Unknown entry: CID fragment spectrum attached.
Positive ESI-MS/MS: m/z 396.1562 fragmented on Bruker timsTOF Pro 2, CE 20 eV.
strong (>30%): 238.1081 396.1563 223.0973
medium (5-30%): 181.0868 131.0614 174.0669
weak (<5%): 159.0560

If [M+H]+ is correct, the neutral compound is 396.1562 - 1.0073 = 395.1489 Da.
Searched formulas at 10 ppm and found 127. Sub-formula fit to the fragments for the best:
C14H21N9O3S +0.3 ppm, 100%
C12H23F2N9S2 +0.8 ppm, 100%
C18H22FN3O6 -0.9 ppm, 100%
C21H21N3O5 +2.0 ppm, 100%
C19H26NO6P -2.2 ppm, 100%
Result: C21H21N3O5 (+2.0 ppm, RDBE 13). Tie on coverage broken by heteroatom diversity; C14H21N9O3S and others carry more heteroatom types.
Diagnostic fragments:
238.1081 C12H16NO4+, loss of C9H6N2O
223.0973 C12H15O4+, loss of C9H7N3O
181.0868 C10H13O3+, loss of C11H9N3O2
174.0669 C9H8N3O+, loss of C12H14O4
131.0614 C8H7N2+, loss of C13H15NO5
Pieces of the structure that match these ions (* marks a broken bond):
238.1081 *NC(CC(=O)OC)c1ccc(OC)c(OC)c1
223.0973 *C(CC(=O)OC)c1ccc(OC)c(OC)c1
174.0669 *NC(=O)c1cnc2ccccc2n1
131.0614 *c1cnc2ccccc2n1
The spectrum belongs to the C21H21N3O5 compound C(=O)(NC(CC(=O)OC)c1ccc(OC)c(OC)c1)c1cnc2ccccc2n1.
